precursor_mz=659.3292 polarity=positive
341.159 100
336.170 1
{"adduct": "[2M+Na]+", "neutral_mass": "318.1692", "formula": "C16H22N4O3", "fragments": "341.159 C16H22N4NaO3+", "rdbe": "8", "instrument": "Bruker timsTOF Pro 2", "collision_energy": "20 eV", "ccs": "254.7"}
